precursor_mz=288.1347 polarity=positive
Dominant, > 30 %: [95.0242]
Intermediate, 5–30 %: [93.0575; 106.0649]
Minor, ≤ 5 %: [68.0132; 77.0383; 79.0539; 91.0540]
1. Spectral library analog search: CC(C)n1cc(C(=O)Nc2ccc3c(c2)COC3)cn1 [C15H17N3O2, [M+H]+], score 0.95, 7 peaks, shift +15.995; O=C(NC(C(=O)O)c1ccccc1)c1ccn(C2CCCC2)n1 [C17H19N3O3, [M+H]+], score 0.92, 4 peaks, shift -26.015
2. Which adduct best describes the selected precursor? [M+H]+
3. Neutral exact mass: 287.1270
4. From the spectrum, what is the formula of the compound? C15H17N3O3
5. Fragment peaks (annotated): 106.0649 C7H8N+, 95.0242 C4H3N2O+, 93.0575 C6H7N+, 77.0383 C6H5+
6. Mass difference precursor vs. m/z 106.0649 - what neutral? C8H10N2O3
7. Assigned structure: Cc1ccc(NC(=O)c2cnn(C(C)C)c2)cc1C(=O)O
8. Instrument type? Bruker timsTOF Pro 2
9. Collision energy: 60 eV
10. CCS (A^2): 168.4
